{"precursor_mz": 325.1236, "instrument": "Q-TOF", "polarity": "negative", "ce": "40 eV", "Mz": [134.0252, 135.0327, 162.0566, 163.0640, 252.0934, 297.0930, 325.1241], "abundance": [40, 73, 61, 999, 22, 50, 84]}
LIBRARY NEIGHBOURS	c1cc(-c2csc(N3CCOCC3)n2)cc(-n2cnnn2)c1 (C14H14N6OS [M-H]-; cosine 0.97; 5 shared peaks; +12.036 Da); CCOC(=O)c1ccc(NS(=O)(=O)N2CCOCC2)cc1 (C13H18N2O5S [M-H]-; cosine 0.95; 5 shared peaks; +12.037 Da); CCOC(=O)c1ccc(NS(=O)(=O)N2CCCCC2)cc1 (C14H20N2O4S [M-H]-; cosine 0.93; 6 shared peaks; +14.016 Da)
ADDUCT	[M-H]-
NEUTRAL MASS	326.1300
CANDIDATE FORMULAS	C14H20FN4O2P (+0.3 ppm), C16H18N6S (-1.5 ppm), C15H22N2O4S (+2.6 ppm), C13H24F2N2OS2 (+3.3 ppm), C17H20F2O4 (-6.4 ppm); 54 CHNOPSFCl formulas within 10 ppm
FORMULA	C15H22N2O4S
FRAGMENTS	163.0640 C9H9NO2-; 162.0566 C9H8NO2-; 135.0327 C7H5NO2-
GROUPS	ester; aniline nitrogen; sulfonamide; benzene ring
SMILES	CCOC(=O)c1ccc(NS(=O)(=O)N2CCCCCC2)cc1
